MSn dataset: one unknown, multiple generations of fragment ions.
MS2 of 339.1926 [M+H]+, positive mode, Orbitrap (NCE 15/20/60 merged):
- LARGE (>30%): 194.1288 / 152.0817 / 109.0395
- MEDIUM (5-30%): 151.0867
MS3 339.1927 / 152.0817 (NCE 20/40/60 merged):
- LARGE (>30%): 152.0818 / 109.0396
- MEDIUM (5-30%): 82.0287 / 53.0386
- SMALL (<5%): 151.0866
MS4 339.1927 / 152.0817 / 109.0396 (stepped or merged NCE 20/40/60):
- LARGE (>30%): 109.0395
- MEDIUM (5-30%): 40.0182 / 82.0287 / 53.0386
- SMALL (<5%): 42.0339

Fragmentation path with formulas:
C18H23N6O+, minus C11H13N3 gives C7H10N3O+, minus C2H5N gives C5H5N2O+
Q: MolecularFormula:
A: C18H22N6O
Q: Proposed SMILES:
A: Cc1c(C(=O)NCCn2cc(-c3ccccc3)nn2)cnn1C(C)C
